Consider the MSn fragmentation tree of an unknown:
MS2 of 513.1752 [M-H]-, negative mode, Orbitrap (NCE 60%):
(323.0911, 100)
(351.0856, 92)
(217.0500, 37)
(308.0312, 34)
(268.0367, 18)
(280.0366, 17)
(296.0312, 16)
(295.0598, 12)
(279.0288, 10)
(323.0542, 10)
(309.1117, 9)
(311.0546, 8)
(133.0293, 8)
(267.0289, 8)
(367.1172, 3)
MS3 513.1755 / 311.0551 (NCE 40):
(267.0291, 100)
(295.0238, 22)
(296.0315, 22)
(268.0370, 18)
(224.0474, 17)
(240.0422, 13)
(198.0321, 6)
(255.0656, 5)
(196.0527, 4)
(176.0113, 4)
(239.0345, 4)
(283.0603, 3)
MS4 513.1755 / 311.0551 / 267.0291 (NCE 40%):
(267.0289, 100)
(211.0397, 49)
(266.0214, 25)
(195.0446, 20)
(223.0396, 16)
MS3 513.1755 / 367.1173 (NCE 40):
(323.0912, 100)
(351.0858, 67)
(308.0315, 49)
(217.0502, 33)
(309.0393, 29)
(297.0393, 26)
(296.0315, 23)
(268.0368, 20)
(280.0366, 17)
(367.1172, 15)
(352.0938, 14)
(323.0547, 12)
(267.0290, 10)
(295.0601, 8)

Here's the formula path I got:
C27H29O10-, minus C10H18O4 gives C17H11O6-, minus C2H4O gives C15H7O5-
C27H29O10-, minus C6H10O4 gives C21H19O6-
formula	C27H30O10
smiles	COc1ccc(-c2oc3c(CC=C(C)C)c(O)cc(O)c3c(=O)c2OC2OC(C)C(O)C(O)C2O)cc1
name	Baohuoside I
